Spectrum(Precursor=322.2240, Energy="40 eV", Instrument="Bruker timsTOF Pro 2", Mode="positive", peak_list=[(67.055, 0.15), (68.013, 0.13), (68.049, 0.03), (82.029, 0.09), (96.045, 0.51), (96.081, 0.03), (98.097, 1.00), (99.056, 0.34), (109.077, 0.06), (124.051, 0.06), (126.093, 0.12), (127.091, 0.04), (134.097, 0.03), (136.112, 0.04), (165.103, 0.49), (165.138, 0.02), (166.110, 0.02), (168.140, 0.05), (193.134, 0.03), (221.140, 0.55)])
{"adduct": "[M+H]+", "neutral_mass": "321.2165", "precursor_ion": "C16H28N5O2+", "fragments": "221.140 C11H17N4O+, 165.103 C9H13N2O+, 126.093 C7H12NO+, 98.097 C6H12N+, 96.045 C5H6NO+, 82.029 C4H4NO+, 68.013 C3H2NO+, 67.055 C5H7+", "formula": "C16H27N5O2", "rdbe": "6", "groups": "amide, methoxy, tertiary amine, pyrrolidine", "smiles": "CCn1nncc1C(=O)N(C)C1CCCC1N1CCC(OC)C1"}
